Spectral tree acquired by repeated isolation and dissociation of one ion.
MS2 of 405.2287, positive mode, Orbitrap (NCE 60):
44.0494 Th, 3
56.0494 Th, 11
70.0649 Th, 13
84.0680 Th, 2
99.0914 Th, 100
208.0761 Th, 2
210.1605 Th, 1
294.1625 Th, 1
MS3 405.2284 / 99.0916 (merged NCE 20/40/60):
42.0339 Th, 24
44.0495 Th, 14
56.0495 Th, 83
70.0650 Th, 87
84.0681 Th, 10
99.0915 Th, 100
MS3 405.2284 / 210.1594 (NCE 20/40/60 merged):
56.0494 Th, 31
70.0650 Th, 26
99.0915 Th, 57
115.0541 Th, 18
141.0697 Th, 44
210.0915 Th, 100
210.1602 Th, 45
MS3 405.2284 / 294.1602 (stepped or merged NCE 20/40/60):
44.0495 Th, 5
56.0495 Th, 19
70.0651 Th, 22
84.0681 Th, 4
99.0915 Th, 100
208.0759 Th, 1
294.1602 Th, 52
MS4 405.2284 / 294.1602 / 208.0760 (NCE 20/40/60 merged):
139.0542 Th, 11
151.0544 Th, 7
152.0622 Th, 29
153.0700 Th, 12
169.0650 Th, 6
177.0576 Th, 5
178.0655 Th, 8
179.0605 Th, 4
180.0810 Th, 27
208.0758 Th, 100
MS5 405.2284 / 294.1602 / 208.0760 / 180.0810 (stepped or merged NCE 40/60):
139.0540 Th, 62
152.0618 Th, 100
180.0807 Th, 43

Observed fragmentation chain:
C24H29N4O2+, minus C19H18N2O2 gives C5H11N2+
C24H29N4O2+, minus C13H9NO gives C11H20N3O+
C24H29N4O2+, minus C6H9NO gives C18H20N3O+, minus C4H10N2 gives C14H10NO+, minus CO gives C13H10N+
{"adduct": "[M+H]+", "formula": "C24H28N4O2", "smiles": "O=C(NC1CCCC1)N1CCN(Cc2nc3cc(-c4ccccc4)ccc3o2)CC1"}
